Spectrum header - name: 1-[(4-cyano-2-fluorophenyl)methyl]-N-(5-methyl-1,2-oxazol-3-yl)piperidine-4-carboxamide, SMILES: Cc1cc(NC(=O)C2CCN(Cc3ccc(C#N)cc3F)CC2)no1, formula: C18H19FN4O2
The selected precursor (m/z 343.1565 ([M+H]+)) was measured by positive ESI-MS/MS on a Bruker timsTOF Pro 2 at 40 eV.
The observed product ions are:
245.1090 ... 46
227.0982 ... 4
217.1143 ... 31
217.0776 ... 3
215.0984 ... 2
163.0670 ... 3
134.0406 ... 100
111.0678 ... 3
110.0602 ... 3
107.0295 ... 3
106.0652 ... 2
99.0554 ... 7
82.0652 ... 16
80.0495 ... 2
Ion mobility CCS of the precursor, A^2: 185.3
